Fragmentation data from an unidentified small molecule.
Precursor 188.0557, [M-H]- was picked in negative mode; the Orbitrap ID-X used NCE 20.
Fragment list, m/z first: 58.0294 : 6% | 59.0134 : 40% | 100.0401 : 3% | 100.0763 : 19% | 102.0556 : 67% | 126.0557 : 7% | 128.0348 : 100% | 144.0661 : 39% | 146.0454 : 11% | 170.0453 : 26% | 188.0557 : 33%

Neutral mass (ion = [M-H]-): 188.0557 + 1.0073 = 189.0630 Da.
2 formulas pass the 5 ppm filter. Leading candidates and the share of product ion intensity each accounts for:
C8H12FNOS +3.2 ppm, 8%
C7H11NO5 -3.9 ppm, 100%
Note: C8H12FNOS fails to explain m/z 128.0348, but C7H11NO5 accounts for it as C5H6NO3-.
Fragment-based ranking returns C7H11NO5; error = -3.9 ppm, RDBE = 3.
The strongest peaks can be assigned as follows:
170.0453 C7H8NO4-, loss of water (H2O)
146.0454 C5H8NO4-, loss of ketene (C2H2O)
144.0661 C6H10NO3-, loss of carbon dioxide (CO2)
128.0348 C5H6NO3-, loss of acetic acid (C2H4O2)
126.0557 C6H8NO2-, loss of CH2O3
102.0556 C4H8NO2-, loss of C3H2O3
100.0763 C5H10NO-, loss of C2O4
59.0134 C2H3O2-, loss of pyroglutamic acid (C5H7NO3); acetate or sugar cross-ring ion
58.0294 C2H4NO-, loss of C5H6O4
Cleavage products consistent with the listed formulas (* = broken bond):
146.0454 *NC(CCC(=O)O)C(=O)O
128.0348 *CC(NC(C)=O)C(=O)O
100.0763 *CCC(*)NC(C)=O
59.0134 *CC(=O)O
Answer: N-Acetyl-L-glutamic acid; C7H11NO5; CC(=O)NC(CCC(=O)O)C(=O)O
So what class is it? Organic acids and derivatives > Carboxylic acids and derivatives > Amino acids, peptides, and analogues
Which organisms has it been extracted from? Homo sapiens, Phaseolus vulgaris, Caenorhabditis elegans
